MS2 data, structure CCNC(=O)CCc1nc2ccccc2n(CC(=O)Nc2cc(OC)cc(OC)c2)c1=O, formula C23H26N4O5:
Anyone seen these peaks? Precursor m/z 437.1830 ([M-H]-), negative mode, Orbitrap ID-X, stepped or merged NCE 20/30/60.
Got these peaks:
# >30%
172.0643,187.0871,258.1236
# 5-30%
437.1820
# <5%
173.0722,185.0713,199.0514,210.0761,213.0665,226.0987,244.1084
